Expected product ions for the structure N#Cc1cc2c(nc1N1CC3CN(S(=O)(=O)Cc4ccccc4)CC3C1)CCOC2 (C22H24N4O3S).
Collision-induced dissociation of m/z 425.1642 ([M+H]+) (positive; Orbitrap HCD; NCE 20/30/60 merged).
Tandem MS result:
91.0538 : 100.0 (C7H7+); 361.2019 : 38.1; 425.1640 : 25.4 (C22H25N4O3S+); 269.1396 : 9.2 (C15H17N4O+); 280.1444 : 6.1; 65.0382 : 3.1 (C5H5+); 202.0970 : 2.8 (C11H12N3O+); 44.0492 : 2.0 (C2H6N+)
